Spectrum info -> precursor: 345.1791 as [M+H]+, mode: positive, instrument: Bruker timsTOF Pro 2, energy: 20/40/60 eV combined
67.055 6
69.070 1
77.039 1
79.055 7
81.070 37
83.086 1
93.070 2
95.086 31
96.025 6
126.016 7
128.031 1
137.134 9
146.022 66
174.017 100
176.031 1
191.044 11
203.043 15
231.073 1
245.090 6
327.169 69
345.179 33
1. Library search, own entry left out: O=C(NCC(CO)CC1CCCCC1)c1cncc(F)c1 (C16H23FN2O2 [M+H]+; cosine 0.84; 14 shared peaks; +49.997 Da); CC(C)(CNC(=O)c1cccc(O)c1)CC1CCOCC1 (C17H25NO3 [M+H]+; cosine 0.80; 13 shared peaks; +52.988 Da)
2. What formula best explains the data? C17H23F3N2O2
3. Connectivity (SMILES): O=C(NCC(CO)CC1CCCCC1)c1ccc(C(F)(F)F)nc1
